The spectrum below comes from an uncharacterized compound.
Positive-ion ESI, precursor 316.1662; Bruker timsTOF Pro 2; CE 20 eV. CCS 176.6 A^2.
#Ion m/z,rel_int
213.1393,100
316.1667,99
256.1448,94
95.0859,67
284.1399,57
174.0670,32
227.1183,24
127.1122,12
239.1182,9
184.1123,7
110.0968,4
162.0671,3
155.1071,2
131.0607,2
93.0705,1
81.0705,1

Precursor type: [M+H]+. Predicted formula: C17H21N3O3. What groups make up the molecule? amide, methoxy, benzene ring. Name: 4-{5-[1-(2-methoxyethyl)cyclopentyl]-1,2,4-oxadiazol-3-yl}benzamide. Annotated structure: COCCC1(c2nc(-c3ccc(C(N)=O)cc3)no2)CCCC1.
